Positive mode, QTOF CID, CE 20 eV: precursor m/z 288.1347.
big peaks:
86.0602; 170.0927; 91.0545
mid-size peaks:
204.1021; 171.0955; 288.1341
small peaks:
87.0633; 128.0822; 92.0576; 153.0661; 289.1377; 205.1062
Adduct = [M+H]+
Formula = C15H17N3O3
Smiles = Cc1nc(C2COCCN2C(=O)Cc2ccccc2)no1
